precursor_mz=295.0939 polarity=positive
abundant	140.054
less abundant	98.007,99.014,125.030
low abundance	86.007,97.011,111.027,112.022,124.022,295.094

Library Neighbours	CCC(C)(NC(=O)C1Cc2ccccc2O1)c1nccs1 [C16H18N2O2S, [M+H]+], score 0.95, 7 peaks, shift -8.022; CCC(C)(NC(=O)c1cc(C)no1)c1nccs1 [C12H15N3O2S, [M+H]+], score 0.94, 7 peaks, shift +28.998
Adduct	[M+H]+
Neutral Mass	294.0861
Formula	C14H18N2OS2
Smiles	c1sccc1CCC(=O)NC(C)(CC)c1nccs1
Instrument	Bruker timsTOF Pro 2
Collision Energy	stepped 20/40/60 eV
Ccs	162.1
